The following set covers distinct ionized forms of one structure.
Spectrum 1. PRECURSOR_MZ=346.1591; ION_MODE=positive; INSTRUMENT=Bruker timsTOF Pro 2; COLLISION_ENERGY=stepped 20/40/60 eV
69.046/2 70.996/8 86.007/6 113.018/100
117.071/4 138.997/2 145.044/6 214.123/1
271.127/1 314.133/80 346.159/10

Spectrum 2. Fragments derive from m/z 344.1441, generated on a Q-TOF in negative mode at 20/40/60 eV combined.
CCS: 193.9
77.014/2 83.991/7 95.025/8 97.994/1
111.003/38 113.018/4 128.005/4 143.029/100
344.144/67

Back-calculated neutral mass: 345.1518 from 346.1591 as [M+H]+; 345.1514 from 344.1441 as [M-H]-.
formula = C18H23N3O2S
fragments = from the [M+H]+ precursor, 314.133 C17H20N3OS+; 145.044 C5H9N2OS+; 117.071 C9H9+; 113.018 C4H5N2S+; 86.007 C3H4NS+
smiles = c1ccc2c(c1)CCC(CNC(=O)Nc1nc(COC)cs1)CC2
name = 3-[4-(methoxymethyl)-1,3-thiazol-2-yl]-1-({6,7,8,9-tetrahydro-5H-benzo[7]annulen-7-yl}methyl)urea
